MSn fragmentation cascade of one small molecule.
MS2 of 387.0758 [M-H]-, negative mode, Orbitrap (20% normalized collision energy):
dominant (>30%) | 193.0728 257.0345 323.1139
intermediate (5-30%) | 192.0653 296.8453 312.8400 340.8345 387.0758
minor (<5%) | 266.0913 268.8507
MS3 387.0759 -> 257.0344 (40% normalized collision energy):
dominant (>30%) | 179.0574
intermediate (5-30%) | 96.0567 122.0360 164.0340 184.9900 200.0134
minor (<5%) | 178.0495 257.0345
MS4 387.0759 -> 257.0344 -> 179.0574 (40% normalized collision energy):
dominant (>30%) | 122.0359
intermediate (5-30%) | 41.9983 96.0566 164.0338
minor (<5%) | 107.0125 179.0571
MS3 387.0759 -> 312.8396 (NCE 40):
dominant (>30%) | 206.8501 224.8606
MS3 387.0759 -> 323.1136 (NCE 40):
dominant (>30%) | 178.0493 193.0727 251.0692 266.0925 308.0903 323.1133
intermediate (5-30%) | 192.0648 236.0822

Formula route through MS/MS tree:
C17H15N4O5S- -(C9H6O)-> C8H9N4O4S- -(CH2O2S)-> C7H7N4O2-
formula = C17H16N4O5S
smiles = Cn1c(=O)c2c(nc(S(C)(=O)=O)n2C)n(CC#Cc2cccc(O)c2)c1=O
